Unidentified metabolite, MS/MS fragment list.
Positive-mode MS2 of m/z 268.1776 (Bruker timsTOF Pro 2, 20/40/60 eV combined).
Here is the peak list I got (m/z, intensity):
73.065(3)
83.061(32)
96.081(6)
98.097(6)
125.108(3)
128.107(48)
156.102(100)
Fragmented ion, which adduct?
[M+H]+
What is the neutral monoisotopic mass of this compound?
267.1695
What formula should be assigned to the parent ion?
C12H22N5O2+
Identify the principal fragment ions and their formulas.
156.102 C8H14NO2+; 128.107 C7H14NO+; 98.097 C6H12N+
Can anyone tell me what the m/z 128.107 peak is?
C7H14NO+
Which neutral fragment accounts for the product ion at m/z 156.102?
C4H8N4
Formula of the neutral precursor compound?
C12H21N5O2
Double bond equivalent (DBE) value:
5
Structural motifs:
ester, methoxy, tertiary amine
Best-matching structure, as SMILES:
n1nnc(CN(C2CC2)C(C)C(=O)OC)n1C(C)C
